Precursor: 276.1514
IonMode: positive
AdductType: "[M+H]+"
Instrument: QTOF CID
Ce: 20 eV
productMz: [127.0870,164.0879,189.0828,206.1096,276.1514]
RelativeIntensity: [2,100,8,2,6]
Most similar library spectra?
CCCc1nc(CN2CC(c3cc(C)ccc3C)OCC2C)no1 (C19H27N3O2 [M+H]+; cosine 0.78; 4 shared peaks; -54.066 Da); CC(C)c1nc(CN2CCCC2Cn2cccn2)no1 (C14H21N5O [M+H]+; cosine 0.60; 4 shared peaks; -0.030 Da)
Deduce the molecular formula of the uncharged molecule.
C15H18FN3O
Substructures:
tertiary amine, benzene ring, aryl fluoride
What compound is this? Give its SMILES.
CC(C)c1nc(CN2CCc3cc(F)ccc3C2)no1
